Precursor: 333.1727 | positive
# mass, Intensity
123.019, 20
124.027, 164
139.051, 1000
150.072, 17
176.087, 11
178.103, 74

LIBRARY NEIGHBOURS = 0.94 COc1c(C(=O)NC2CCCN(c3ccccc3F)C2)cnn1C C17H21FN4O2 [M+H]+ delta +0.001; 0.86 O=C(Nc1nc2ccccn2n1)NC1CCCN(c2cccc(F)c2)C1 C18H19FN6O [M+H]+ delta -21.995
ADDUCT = [M+H]+
NEUTRAL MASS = 332.1649
FORMULA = C17H21FN4O2
RDBE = 9
GROUPS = amide; methoxy; aniline nitrogen; benzene ring; piperidine; pyrazole; aryl fluoride
SMILES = COc1c(C(=O)NC2CCCN(c3cccc(F)c3)C2)cnn1C
INSTRUMENT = Bruker timsTOF Pro 2
COLLISION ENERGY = 40 eV
CCS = 179.7
